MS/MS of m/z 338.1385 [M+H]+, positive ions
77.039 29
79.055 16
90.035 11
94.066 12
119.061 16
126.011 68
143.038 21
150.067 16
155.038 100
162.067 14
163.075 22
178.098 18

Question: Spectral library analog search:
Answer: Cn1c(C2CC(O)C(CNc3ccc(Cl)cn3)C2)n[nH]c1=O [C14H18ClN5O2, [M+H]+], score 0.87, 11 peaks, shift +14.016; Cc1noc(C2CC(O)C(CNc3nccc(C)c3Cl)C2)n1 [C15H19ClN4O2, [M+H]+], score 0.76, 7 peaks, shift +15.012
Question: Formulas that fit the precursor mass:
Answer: C15H20ClN5O2 (+2.0 ppm), C10H21Cl2N9 (+4.5 ppm), C14H24ClNO6 (+6.0 ppm), C10H18ClF2N9 (-8.8 ppm); 57 CHNOPSFCl formulas within 10 ppm
Question: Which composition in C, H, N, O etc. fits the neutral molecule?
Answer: C15H20ClN5O2
Question: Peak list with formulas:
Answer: 178.098 C9H12N3O+; 155.038 C7H8ClN2+; 143.038 C6H8ClN2+; 126.011 C6H5ClN+; 77.039 C6H5+
Question: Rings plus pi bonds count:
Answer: 8
Question: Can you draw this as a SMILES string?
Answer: Cc1ccnc(NCC2CC(c3n[nH]c(=O)n3C)CC2O)c1Cl
Question: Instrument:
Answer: Bruker timsTOF Pro 2
Question: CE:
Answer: 60 eV
Question: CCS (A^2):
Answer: 183.5
